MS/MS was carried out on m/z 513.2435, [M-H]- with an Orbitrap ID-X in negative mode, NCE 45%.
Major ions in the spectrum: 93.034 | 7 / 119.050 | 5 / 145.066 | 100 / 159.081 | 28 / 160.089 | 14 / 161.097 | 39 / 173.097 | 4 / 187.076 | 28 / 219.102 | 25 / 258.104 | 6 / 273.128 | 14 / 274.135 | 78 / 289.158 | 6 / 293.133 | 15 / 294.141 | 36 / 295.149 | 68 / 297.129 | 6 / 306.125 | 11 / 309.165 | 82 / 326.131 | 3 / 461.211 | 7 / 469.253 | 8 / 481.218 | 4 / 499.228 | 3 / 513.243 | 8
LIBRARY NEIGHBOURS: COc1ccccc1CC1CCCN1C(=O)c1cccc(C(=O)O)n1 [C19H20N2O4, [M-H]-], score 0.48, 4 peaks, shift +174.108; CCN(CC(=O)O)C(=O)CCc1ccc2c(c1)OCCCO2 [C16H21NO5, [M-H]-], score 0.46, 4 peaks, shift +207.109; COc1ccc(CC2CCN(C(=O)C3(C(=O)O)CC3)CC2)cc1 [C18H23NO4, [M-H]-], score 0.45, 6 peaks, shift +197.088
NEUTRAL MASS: 514.2519
FORMULA: C33H35FO4
PRECURSOR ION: C33H34FO4-
SMILES: COc1ccc(F)c(-c2ccc(COc3cccc(C(CC(=O)O)C4CC4)c3)cc2C2=CCCC2(C)C)c1
